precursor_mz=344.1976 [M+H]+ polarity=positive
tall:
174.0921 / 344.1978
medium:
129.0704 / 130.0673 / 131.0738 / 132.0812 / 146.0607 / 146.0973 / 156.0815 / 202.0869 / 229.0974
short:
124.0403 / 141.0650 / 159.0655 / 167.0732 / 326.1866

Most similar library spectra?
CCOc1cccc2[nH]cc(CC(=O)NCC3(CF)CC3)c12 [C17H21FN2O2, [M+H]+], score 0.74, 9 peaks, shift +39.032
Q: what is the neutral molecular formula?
C19H25N3O3
Calc. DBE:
9
Q: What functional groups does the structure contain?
amide; alcohol; tertiary amine; benzene ring; piperidine
2D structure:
CCc1ocnc1C(=O)Nc1cccc(CN2CCC(CO)CC2)c1
MS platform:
Bruker timsTOF Pro 2
Which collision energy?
20/40/60 eV combined
CCS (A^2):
181.5
